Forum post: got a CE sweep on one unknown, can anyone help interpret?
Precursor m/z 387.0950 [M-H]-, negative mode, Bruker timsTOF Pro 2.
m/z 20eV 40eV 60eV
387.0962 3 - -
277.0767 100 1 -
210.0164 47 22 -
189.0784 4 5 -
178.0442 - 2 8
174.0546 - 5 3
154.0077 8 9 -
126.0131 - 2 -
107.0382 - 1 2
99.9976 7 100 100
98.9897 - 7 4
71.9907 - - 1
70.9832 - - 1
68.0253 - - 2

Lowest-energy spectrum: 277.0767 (C12H13N4O2S-) on top. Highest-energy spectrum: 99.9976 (C2H2N3S-) on top.
FORMULA	C18H20N4O2S2
SMILES	COc1ccccc1NC(=O)C(C)Sc1nncn1CCc1cccs1
